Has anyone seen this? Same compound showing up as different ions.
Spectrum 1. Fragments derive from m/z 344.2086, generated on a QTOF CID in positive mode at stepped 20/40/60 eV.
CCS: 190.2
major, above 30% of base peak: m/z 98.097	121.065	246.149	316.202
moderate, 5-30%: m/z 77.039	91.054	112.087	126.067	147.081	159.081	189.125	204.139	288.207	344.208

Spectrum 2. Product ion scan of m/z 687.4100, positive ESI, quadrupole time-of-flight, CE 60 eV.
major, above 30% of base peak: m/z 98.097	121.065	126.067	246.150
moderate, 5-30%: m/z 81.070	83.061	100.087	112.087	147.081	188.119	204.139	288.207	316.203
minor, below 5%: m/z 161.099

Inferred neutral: 343.2013 from 344.2086 as [M+H]+, 343.2014 from 687.4100 as [2M+H]+
1. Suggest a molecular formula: C18H25N5O2
2. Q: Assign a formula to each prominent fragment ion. from the [2M+H]+ precursor, 246.150 C15H20NO2+; 204.139 C13H18NO+; 147.081 C10H11O+; 121.065 C8H9O+; 98.097 C6H12N+
3. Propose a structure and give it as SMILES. CCc1nnnn1CC(=O)N1CCCCCC1c1ccc(OC)cc1
